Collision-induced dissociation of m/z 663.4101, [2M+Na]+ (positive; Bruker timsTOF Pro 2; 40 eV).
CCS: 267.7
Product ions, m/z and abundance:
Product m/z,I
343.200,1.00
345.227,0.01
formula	C18H28N2O3
fragments	343.200 C18H28N2NaO3+
